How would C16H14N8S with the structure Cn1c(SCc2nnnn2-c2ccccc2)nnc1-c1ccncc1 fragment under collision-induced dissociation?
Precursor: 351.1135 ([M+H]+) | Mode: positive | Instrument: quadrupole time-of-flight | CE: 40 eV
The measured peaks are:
- +++ [over 30%]: 77.039, 131.061, 193.055
- ++ [5 to 30%]: 104.050, 105.045, 178.032, 191.039, 192.046
